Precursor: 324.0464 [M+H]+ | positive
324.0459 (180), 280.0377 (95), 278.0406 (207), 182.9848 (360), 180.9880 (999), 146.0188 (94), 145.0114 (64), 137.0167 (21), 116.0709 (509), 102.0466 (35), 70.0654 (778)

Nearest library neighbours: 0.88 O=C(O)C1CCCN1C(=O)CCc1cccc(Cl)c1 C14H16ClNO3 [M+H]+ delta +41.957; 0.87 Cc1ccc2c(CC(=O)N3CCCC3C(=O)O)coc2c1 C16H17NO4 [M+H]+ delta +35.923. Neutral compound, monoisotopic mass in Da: 323.0383. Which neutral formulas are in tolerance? C15H14ClNO3S (+2.6 ppm), C8H16F2NO6PS (-4.0 ppm), C9H12F2N5O2PS (-8.1 ppm); 88 CHNOPSFCl formulas within 10 ppm. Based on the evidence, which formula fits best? C15H14ClNO3S. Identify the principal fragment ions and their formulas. 180.9880 C9H6ClS+, 116.0709 C5H10NO2+, 70.0654 C4H8N+. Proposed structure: O=C(O)C1CCCN1C(=O)Cc1csc2ccc(Cl)cc12. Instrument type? Bruker timsTOF Pro 2. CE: stepped 20/40/60 eV. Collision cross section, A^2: 171.7.
